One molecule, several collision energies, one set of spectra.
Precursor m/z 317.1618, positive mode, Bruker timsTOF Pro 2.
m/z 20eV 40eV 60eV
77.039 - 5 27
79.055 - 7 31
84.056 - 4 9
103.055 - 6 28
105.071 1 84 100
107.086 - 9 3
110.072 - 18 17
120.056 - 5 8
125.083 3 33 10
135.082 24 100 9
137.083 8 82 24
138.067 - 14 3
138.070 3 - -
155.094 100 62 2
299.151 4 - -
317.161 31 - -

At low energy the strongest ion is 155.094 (C6H11N4O+), but at high energy 105.071 (C8H9+) outgrows it.
{"adduct": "[M+H]+", "fragments": "155.094 C6H11N4O+; 138.067 C6H8N3O+; 137.083 C6H9N4+; 135.082 C9H11O+; 125.083 C5H9N4+; 110.072 C5H8N3+; 105.071 C8H9+; 103.055 C8H7+", "formula": "C16H20N4O3", "smiles": "COc1ccc(C)cc1CC(=O)NC1CCOC1c1ncn[nH]1"}
